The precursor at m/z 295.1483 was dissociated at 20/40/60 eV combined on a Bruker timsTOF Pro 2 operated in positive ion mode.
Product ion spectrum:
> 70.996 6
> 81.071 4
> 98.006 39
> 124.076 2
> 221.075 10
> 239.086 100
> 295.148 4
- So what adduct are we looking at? [M+H]+
- Neutral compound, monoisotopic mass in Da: 294.1402
- Best-matching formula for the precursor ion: C15H23N2O2S+
- Which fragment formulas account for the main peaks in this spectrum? 239.086 C11H15N2O2S+, 221.075 C11H13N2OS+, 98.006 C4H4NS+, 81.071 C6H9+
- Note: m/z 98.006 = C4H4NS+
- Which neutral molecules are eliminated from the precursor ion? C4H8 (butene) to 239.086
- Molecular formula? C15H22N2O2S
- rdbe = 6
- Structural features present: ester, tertiary amine, pyrrolidine, thiazole
- Suggested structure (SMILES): C12CCC(CC1C(=O)OC(C)(C)C)N2Cc1cscn1
